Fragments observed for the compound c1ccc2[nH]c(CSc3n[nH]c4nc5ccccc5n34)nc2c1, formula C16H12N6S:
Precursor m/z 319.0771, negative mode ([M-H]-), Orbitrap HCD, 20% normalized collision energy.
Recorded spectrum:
57.9750 / 0.12
188.0150 / 0.79 C8H4N4S-
189.0229 / 1.00 C8H5N4S-
319.0757 / 0.07 C16H11N6S-
